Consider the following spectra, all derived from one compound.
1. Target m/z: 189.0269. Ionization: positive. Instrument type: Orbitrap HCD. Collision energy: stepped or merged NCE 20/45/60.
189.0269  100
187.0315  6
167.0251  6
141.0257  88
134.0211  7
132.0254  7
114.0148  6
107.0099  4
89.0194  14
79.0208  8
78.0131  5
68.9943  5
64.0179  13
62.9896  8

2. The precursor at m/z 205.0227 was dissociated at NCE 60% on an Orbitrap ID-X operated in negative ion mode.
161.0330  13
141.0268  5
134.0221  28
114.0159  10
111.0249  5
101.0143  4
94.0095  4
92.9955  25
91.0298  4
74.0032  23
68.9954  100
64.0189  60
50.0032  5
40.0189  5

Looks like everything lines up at 206.0302 from 189.0269 as [M+H-H2O]+; 206.0300 from 205.0227 as [M-H]- neutral.
{"formula": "C7H5F3N2O2", "fragments": "from the [M-H]- precursor, 161.0330 C6H4F3N2-; 141.0268 C6H3F2N2-; 101.0143 C6HN2-; 74.0032 C5N-; 68.9954 CF3-", "smiles": "Nc1nccc(C(F)(F)F)c1C(=O)O", "name": "2-AMINO-4-(TRIFLUOROMETHYL)NICOTINIC ACID"}
